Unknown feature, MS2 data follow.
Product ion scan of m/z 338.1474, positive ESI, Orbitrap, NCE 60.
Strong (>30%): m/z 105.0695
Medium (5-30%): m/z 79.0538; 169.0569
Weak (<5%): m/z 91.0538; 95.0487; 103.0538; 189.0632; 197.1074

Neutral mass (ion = [M+H]+): 338.1474 - 1.0073 = 337.1401 Da.
Elemental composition C17H18F3N3O (-0.2 ppm, RDBE 9), picked from 22 formulas within 5 ppm.
Product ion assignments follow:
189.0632 C8H8F3N2+, loss of C9H11NO
169.0569 C8H7F2N2+, loss of C9H12FNO
105.0695 C8H9+, loss of C9H10F3N3O
103.0538 C8H7+, loss of C9H12F3N3O
79.0538 C6H7+, loss of C11H12F3N3O
Which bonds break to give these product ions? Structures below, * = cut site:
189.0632 *Cn1nc(C(F)(F)F)cc1C1CC1
105.0695 *C(C)c1ccccc1
103.0538 *C(C)c1ccccc1
79.0538 *c1ccccc1
Result: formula C17H18F3N3O, SMILES CC(NC(=O)Cn1nc(C(F)(F)F)cc1C1CC1)c1ccccc1
